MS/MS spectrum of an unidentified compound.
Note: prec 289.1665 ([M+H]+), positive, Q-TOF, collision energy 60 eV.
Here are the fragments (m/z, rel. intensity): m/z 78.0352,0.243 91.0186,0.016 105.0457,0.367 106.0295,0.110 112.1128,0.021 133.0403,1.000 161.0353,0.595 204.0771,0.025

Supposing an [M+H]+ ion, M works out to 289.1665 - 1.0073 = 288.1592 Da.
Mass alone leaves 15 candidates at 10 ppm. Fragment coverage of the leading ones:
C8H20N10S -0.3 ppm, 52%
C15H20N4O2 +2.1 ppm, 100%
C10H21ClN8 +5.0 ppm, 85%
C8H17FN10O +7.4 ppm, 58%
Fragment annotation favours C15H20N4O2, with a +2.1 ppm error and RDBE of 8.
How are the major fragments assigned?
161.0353 C8H5N2O2+, loss of C7H16N2
133.0403 C7H5N2O+, loss of C8H16N2O
105.0457 C6H5N2+, loss of C9H16N2O2
Assign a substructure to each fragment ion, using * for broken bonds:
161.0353 *C(=O)c1ccc2oc(N)nc2c1
133.0403 *c1ccc2oc(N)nc2c1
The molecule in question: 2-amino-N-[2-(piperidin-1-yl)ethyl]-1,3-benzoxazole-5-carboxamide (C15H20N4O2), SMILES Nc1nc2cc(C(=O)NCCN3CCCCC3)ccc2o1.
